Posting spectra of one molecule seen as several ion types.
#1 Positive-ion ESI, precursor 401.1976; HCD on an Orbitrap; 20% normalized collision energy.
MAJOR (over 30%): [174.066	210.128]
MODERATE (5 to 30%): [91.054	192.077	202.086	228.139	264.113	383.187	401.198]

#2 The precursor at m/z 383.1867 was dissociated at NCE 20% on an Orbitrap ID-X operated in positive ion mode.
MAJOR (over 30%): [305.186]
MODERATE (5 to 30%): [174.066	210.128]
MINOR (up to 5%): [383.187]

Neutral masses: 400.1903 from 401.1976 as [M+H]+, 400.1900 from 383.1867 as [M+H-H2O]+.
Question: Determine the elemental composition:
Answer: C24H24N4O2
Question: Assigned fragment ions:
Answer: from the [M+H-H2O]+ precursor, 210.128 C15H16N+; 174.066 C9H8N3O+
Question: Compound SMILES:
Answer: O=C(CCc1nc2ncccc2[nH]1)N(Cc1ccccc1)CC(O)c1ccccc1
